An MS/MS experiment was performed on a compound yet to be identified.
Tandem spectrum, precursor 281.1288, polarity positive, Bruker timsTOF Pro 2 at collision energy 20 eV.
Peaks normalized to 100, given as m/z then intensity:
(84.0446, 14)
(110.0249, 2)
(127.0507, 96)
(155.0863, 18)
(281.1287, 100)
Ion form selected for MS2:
[M+H]+
Monoisotopic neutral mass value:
280.1212
Precursor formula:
C17H17N2O2+
Which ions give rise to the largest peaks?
155.0863 C12H11+, 127.0507 C5H7N2O2+, 84.0446 C4H6NO+
What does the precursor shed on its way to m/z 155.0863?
C5H6N2O2
Identify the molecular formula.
C17H16N2O2
Suggested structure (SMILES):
Cc1ncoc1C(=O)NC(C)c1ccc2ccccc2c1
